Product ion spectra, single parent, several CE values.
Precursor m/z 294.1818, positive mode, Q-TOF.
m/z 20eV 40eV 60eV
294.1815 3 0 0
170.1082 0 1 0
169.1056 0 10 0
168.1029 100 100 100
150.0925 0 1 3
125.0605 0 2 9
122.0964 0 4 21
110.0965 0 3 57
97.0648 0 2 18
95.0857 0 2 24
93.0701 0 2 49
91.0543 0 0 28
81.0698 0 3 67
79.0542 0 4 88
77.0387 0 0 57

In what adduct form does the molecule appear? [M+H]+. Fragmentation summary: 168.1029 C9H14NO2+, 122.0964 C8H12N+, 110.0965 C7H12N+, 97.0648 C6H9O+, 95.0857 C7H11+, 93.0701 C7H9+, 91.0543 C7H7+, 81.0698 C6H9+. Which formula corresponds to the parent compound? C15H23N3O3. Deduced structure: CCCCc1noc(CN2CC3CCCC3(C(=O)O)C2)n1. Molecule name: (3aS,6aR)-2-[(3-butyl-1,2,4-oxadiazol-5-yl)methyl]-octahydrocyclopenta[c]pyrrole-3a-carboxylic acid.
